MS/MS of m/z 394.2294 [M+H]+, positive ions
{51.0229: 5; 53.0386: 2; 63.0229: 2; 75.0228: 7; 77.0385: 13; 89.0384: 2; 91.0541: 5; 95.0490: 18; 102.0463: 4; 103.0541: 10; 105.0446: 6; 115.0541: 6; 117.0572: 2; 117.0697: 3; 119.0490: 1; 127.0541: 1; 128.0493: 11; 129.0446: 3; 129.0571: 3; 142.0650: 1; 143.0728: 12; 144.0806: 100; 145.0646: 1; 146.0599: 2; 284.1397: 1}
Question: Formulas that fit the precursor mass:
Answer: C24H28FN3O (+1.2 ppm), C14H26F3N9O (+2.2 ppm), C16H27N9O3 (-4.0 ppm); 24 CHNOPSFCl formulas within 5 ppm
Question: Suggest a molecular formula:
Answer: C24H28FN3O
Question: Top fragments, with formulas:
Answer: 144.0806 C10H10N+, 143.0728 C10H9N+, 128.0493 C9H6N+, 105.0446 C6H5N2+, 103.0541 C8H7+, 95.0490 C6H7O+, 77.0385 C6H5+, 75.0228 C6H3+
Question: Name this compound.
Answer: N-[1-(4-fluorophenyl)ethyl]-1-[(1-methyl-1H-indol-3-yl)methyl]piperidine-4-carboxamide
Question: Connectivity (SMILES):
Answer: CC(NC(=O)C1CCN(Cc2cn(C)c3ccccc23)CC1)c1ccc(F)cc1
Question: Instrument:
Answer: Orbitrap ID-X, MSn scans merged into one pseudo-MS2
Question: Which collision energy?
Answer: merged NCE 15/20/30/40/60
